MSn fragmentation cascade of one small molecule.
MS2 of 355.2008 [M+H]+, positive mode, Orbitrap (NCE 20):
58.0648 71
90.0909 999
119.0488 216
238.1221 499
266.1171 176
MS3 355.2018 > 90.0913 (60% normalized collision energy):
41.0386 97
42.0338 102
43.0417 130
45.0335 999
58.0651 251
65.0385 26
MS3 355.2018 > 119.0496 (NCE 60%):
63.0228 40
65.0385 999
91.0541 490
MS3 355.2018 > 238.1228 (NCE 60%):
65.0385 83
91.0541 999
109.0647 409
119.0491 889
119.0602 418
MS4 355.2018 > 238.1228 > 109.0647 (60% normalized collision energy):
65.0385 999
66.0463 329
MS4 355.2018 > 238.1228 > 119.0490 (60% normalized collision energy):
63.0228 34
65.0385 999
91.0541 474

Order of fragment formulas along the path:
C21H27N2O3+ -(C17H15NO2)-> C4H12NO+
C21H27N2O3+ -(C13H20N2O2)-> C8H7O+
C21H27N2O3+ -(C5H11NO2)-> C16H16NO+ -(C8H9N)-> C8H7O+
1. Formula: C21H26N2O3
2. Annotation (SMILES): COCCCNC(=O)C(Cc1ccccc1)NC(=O)c1ccc(C)cc1
